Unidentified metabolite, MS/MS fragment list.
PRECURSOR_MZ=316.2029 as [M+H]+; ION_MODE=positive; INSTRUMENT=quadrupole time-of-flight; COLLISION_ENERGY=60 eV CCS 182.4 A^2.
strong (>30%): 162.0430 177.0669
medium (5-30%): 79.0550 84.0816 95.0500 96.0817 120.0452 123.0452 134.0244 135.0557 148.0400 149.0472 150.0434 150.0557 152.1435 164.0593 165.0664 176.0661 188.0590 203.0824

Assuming [M+H]+, what neutral mass results? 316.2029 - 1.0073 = 315.1956 Da.
Entry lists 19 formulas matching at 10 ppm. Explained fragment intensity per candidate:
C11H25N9S +0.8 ppm, 96%
C18H25N3O2 +3.0 ppm, 97%
C13H26ClN7 +5.7 ppm, 91%
Equally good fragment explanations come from C18H25N3O2 and C11H25N9S. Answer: C18H25N3O2, with +3.0 ppm error and RDBE 8.
Interpreting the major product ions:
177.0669 C9H9N2O2+, loss of C9H17N
165.0664 C8H9N2O2+, loss of C10H17N
162.0430 C8H6N2O2+, loss of C10H20N
150.0434 C7H6N2O2+, loss of C11H20N
149.0472 C8H7NO2+, loss of C10H19N2
Confirmed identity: 1'-(5-methoxy-1,3-benzoxazol-2-yl)-3,4'-bipiperidine, C18H25N3O2, COc1ccc2oc(N3CCC(C4CCCNC4)CC3)nc2c1
